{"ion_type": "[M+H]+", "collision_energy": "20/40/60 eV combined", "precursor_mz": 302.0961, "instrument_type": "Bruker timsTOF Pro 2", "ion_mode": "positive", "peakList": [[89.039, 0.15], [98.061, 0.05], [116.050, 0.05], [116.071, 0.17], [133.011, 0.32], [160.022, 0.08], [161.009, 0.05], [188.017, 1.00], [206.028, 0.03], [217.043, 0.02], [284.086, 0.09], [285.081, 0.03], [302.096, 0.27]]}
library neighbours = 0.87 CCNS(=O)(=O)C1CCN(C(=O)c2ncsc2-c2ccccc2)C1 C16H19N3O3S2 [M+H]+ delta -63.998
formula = C15H15N3O2S
name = 2-[1-(5-phenyl-1,3-thiazole-4-carbonyl)azetidin-3-yl]acetamide
smiles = NC(=O)CC1CN(C(=O)c2ncsc2-c2ccccc2)C1
